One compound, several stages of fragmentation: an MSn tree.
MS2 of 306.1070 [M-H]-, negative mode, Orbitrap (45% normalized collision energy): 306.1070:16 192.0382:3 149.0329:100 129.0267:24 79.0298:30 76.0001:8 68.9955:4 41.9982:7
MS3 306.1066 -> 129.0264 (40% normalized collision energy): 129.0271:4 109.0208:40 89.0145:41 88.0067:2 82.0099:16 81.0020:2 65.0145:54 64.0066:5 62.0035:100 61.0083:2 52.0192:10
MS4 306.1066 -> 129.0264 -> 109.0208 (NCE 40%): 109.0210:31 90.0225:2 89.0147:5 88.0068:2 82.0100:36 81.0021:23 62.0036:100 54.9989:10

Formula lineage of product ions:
C12H15F3N3O3- -(C7H12FNO3)-> C5H3F2N2- -(FH)-> C5H2FN2-
{"formula": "C12H16F3N3O3", "smiles": "Cc1c(C(=O)NC2(CCO)CCOC2)n[nH]c1C(F)(F)F"}
